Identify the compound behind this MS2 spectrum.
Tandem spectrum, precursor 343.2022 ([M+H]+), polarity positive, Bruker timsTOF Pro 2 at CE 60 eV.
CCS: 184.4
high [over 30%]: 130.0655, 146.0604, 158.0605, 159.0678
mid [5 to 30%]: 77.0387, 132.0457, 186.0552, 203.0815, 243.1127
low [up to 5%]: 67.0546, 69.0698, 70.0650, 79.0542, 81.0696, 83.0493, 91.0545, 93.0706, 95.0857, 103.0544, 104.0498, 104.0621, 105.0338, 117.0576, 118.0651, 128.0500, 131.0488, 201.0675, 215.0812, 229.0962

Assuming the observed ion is [M+H]+, M is 343.2022 - 1.0073 = 342.1949 Da.
formula_candidates=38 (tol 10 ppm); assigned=C20H26N2O3; error=+1.7 ppm; rdbe=9
Peak-by-peak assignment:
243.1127 C14H15N2O2+, loss of C6H12O
186.0552 C11H8NO2+, loss of C9H19NO
159.0678 C10H9NO+, loss of C10H18NO2
158.0605 C10H8NO+, loss of C10H19NO2
146.0604 C9H8NO+, loss of C11H19NO2
130.0655 C9H8N+, loss of C11H19NO3
77.0387 C6H5+, loss of C14H22N2O3; phenyl
The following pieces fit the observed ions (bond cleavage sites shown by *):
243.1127 *CC(*)CNC(=O)Cn1ccc(=O)c2ccccc21
186.0552 *C(=O)Cn1ccc(=O)c2ccccc21
159.0678 *Cn1ccc(=O)c2ccccc21
158.0605 *Cn1ccc(=O)c2ccccc21
Structure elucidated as CC(C)(C)C1OCCC1CNC(=O)Cn1ccc(=O)c2ccccc21; its formula is C20H26N2O3.
